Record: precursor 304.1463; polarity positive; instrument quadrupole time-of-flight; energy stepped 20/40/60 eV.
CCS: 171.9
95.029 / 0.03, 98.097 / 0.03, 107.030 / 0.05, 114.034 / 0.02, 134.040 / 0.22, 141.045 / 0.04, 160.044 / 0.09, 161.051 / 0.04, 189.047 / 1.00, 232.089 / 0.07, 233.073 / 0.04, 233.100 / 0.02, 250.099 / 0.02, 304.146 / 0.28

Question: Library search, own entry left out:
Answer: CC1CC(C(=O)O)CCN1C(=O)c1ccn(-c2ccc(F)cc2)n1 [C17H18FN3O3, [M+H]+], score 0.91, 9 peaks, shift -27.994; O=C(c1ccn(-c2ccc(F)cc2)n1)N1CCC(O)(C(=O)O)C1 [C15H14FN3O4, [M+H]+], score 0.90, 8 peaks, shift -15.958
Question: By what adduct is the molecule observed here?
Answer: [M+H]+
Question: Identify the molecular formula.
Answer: C16H18FN3O2
Question: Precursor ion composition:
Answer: C16H19FN3O2+
Question: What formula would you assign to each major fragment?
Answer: 232.089 C12H11FN3O+, 189.047 C10H6FN2O+, 161.051 C9H6FN2+, 160.044 C9H5FN2+, 141.045 C9H5N2+
Question: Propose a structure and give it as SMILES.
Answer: CCC1CN(C(=O)c2ccn(-c3ccc(F)cc3)n2)CCO1
Question: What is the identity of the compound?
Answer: 2-ethyl-4-[1-(4-fluorophenyl)-1H-pyrazole-3-carbonyl]morpholine
